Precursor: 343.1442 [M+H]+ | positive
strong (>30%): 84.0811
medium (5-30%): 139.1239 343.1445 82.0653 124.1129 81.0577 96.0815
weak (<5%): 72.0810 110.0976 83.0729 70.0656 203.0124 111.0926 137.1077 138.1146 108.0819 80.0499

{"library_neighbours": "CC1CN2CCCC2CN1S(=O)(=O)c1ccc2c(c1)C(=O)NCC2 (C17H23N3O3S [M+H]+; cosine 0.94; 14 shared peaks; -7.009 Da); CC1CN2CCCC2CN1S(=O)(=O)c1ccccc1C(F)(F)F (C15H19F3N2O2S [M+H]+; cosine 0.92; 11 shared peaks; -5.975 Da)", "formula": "C14H22N4O4S", "diagnostic_ions": "70.0656 = pyrrolinium (proline/pyrrolidine immonium)", "smiles": "C1C2CCCN2CC(C)N1S(=O)(=O)c1cn(C)c(=O)n(C)c1=O", "instrument": "Bruker timsTOF Pro 2", "collision_energy": "40 eV", "ccs": "174.8"}
